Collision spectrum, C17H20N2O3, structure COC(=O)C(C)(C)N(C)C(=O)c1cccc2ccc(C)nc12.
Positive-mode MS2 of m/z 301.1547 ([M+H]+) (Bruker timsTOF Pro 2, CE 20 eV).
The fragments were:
# over 30%
269.129 [C16H17N2O2+]	170.061 [C11H8NO+]
# 5 to 30%
301.155 [C17H21N2O3+]	241.134 [C15H17N2O+]
